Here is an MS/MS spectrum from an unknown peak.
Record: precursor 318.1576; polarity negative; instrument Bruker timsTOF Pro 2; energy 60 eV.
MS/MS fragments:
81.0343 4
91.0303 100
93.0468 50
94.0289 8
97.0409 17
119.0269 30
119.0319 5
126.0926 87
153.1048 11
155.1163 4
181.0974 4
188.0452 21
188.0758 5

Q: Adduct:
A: [M-H]-
Q: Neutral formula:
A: C15H21N5O3
Q: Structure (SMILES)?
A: CC(C)CC1C(=O)NCCN1C(=O)Nc1cccc(C(N)=O)n1
